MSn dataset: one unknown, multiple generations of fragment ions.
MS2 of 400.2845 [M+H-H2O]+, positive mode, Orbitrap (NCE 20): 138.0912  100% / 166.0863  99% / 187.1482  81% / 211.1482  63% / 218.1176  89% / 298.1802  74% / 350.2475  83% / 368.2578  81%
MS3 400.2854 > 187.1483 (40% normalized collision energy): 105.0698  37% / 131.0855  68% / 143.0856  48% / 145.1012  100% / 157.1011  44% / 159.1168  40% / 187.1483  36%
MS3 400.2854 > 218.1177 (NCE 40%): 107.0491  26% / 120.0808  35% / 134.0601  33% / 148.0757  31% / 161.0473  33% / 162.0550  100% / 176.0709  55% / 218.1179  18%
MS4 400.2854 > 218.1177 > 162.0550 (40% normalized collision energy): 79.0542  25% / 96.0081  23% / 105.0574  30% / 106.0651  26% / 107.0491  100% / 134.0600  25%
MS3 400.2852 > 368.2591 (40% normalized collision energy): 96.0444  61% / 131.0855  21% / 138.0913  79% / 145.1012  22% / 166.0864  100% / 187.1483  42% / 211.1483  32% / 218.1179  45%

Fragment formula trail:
C25H38NO3+ -(C12H22O)-> C13H16NO2+ -(C4H8)-> C9H8NO2+
C25H38NO3+ -(CH4O)-> C24H34NO2+
FORMULA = C25H39NO4
CLASS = Isoindoles and derivatives / Isoindolines
SMILES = COC1CC(=O)C23C(=O)NC(CC(C)C)C2C(C)C(C)=CC3C=C(C)CCCC1O
